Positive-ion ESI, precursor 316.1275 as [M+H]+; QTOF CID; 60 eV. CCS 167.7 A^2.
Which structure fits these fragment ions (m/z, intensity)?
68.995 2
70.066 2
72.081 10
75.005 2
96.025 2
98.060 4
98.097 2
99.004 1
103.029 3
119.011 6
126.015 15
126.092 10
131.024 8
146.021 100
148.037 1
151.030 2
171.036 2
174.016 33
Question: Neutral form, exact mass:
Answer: 315.1195
Question: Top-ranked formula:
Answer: C14H16F3N3O2
Question: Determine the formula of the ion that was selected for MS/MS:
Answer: C14H17F3N3O2+
Question: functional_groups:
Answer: amide; pyridine; pyrrolidine; trifluoromethyl
Question: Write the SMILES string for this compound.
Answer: O=C(NCCC(=O)N1CCCC1)c1cnccc1C(F)(F)F
